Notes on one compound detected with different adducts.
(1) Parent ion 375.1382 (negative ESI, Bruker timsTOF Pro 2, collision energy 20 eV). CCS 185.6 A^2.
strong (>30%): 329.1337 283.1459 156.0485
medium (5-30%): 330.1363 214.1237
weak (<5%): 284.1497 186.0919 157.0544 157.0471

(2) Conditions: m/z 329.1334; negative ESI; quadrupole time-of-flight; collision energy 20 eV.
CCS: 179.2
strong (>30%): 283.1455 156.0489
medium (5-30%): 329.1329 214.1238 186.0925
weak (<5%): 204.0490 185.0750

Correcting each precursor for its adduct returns 330.1400 from 375.1382 as [M+HCOO]-, 330.1407 from 329.1334 as [M-H]-.
Which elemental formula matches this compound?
C18H22N2O2S
Give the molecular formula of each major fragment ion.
from the [M+HCOO]- precursor, 329.1337 C18H21N2O2S-, 283.1459 C17H19N2O2-, 186.0919 C12H12NO-, 156.0485 C7H10NOS-
Compound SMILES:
O=C(NCC1CC1)C1CSCN1C(=O)C1CC1c1ccccc1
